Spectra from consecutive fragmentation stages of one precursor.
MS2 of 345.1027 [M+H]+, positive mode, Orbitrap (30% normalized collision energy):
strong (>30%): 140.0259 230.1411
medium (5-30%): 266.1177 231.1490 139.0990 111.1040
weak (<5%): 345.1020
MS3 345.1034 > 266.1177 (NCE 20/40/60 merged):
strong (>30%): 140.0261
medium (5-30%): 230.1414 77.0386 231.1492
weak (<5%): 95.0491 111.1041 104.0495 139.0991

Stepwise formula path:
C15H22ClN2O3S+ -(CH3O2S)-> C14H19ClN2O+
{"formula": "C15H21ClN2O3S", "smiles": "CC1CCN(C(=O)CN(c2ccccc2Cl)S(C)(=O)=O)CC1"}
